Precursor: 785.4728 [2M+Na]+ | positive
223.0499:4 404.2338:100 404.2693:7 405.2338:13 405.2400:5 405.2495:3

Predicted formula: C23H31N3O2. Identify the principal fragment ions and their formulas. 223.0499 C13H7N2O2+. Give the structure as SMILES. O=C(CCc1nc2ccccc2c(=O)[nH]1)N1CCCC1CCC1CCCCC1. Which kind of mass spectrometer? Bruker timsTOF Pro 2. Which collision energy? 60 eV. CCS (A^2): 269.0.
